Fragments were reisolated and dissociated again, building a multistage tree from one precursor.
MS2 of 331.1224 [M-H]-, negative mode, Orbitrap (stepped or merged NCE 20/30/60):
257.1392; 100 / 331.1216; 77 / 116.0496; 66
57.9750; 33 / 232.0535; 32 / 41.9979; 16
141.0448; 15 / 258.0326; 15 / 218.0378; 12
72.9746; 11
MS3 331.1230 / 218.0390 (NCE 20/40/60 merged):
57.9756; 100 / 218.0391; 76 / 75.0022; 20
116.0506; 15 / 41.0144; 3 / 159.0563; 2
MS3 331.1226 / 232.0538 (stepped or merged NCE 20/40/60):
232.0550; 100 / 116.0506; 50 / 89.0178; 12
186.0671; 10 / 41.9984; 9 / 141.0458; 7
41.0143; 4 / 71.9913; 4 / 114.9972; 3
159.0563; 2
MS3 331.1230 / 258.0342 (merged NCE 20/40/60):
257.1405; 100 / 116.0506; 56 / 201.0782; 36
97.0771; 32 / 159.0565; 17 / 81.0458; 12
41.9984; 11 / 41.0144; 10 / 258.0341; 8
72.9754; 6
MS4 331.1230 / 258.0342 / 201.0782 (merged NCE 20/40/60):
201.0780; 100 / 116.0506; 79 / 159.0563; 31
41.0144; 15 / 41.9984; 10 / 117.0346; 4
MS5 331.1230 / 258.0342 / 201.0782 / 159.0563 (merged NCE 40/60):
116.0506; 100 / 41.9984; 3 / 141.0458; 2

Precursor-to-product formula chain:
C16H19N4O2S-, minus C6H11NO gives C10H8N3OS-
C16H19N4O2S-, minus C5H9NO gives C11H10N3OS-
C16H19N4O2S-, minus C4H11N gives C12H8N3O2S-
Q: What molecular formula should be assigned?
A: C16H20N4O2S
Q: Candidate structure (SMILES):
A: CC(C)(C)NC(=O)CSc1nc(=O)c(-c2ccccc2)c(N)[nH]1
